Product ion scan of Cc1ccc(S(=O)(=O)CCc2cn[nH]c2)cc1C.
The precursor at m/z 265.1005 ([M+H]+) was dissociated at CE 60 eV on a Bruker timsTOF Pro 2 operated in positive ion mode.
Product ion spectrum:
m/z (Th),relative abundance,Annotation
68.0511,7,
69.0461,4,C3H5N2+
78.0343,3,C5H4N+
80.0502,5,C5H6N+
91.0561,3,
93.0449,2,C5H5N2+
95.0613,100,C5H7N2+
